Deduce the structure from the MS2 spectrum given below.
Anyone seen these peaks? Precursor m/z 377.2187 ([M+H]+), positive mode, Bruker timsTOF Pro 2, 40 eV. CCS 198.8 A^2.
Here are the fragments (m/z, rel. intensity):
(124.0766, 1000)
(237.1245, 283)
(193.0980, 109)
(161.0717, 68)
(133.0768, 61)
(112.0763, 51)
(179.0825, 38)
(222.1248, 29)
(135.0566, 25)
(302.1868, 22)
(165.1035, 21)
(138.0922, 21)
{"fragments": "237.1245 C12H17N2O3+; 193.0980 C10H13N2O2+; 124.0766 C7H10NO+", "formula": "C19H28N4O4", "smiles": "CCc1nc(C)c(CNC(=O)c2c3c(nn2CCOC)C(C)OC(C)C3)o1"}
